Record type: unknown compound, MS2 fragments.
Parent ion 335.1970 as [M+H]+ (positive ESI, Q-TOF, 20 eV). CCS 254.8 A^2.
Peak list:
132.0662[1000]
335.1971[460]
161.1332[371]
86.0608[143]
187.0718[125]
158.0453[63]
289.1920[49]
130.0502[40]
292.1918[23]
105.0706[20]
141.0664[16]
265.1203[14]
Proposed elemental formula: C18H26N2O4. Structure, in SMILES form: CCC(C)(C)c1ccc(CNC(=O)N2CCOC(C(=O)O)C2)cc1.
